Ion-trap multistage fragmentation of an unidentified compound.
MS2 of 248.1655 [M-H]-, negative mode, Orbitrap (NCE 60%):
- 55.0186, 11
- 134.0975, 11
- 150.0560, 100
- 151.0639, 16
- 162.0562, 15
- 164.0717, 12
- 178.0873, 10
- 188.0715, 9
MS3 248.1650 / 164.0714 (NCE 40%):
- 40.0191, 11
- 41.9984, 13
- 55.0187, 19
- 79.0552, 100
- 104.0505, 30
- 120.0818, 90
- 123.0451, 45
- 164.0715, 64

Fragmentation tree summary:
C15H22NO2-, minus C6H12 gives C9H10NO2-
Question: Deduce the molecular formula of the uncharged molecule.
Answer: C15H23NO2
Question: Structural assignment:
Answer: CCCCc1c(CC=C(C)C)[nH]c(O)c(C)c1=O
